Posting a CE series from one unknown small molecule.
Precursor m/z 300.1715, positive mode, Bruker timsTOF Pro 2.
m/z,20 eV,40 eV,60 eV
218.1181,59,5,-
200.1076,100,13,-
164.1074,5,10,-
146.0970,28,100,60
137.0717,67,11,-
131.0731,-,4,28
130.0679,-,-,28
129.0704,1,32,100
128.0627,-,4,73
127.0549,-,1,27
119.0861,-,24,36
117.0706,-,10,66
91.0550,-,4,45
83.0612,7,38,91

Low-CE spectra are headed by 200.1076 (C13H14NO+); high-CE spectra are headed by 129.0704 (C10H9+).
{"adduct": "[M+H]+", "fragments": "218.1181 C13H16NO2+; 200.1076 C13H14NO+; 146.0970 C10H12N+; 137.0717 C7H9N2O+; 131.0731 C9H9N+; 129.0704 C10H9+; 128.0627 C10H8+; 127.0549 C10H7+", "formula": "C17H21N3O2", "smiles": "Cc1cnn(CCC(=O)N2CCc3ccccc3C2CO)c1"}
